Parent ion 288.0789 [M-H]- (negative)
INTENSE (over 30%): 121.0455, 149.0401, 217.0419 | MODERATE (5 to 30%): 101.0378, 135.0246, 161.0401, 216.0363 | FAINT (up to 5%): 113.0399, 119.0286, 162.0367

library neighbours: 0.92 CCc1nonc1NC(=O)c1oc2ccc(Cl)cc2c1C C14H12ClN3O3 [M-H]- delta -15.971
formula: C14H12FN3O3
rdbe: 10
groups: amide, benzene ring, furan, aryl fluoride
smiles: CCc1nonc1NC(=O)c1oc2ccc(F)cc2c1C
name: N-(4-ethyl-1,2,5-oxadiazol-3-yl)-5-fluoro-3-methyl-1-benzofuran-2-carboxamide
instrument: Bruker timsTOF Pro 2
collision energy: 40 eV
ccs: 176.5
